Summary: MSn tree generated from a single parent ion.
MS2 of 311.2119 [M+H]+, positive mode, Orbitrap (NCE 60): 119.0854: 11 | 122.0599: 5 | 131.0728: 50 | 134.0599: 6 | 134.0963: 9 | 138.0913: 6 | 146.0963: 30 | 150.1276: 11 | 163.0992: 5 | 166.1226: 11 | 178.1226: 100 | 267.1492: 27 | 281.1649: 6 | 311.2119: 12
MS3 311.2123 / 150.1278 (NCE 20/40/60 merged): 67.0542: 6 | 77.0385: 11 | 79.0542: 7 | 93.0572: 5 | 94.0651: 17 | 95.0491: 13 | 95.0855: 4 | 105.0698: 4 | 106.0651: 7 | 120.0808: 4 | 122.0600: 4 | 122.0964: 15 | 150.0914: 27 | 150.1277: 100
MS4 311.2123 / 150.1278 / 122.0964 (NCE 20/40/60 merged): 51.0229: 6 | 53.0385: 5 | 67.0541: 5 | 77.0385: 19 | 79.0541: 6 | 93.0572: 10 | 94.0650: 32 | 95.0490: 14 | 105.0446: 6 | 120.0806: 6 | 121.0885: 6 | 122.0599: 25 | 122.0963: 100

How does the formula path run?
C20H27N2O+, minus C10H11NO gives C10H16N+, minus C2H4 gives C8H12N+
{"formula": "C20H26N2O", "smiles": "CCN(CC)c1ccc(C=Nc2c(C)cc(C)cc2C)c(O)c1"}
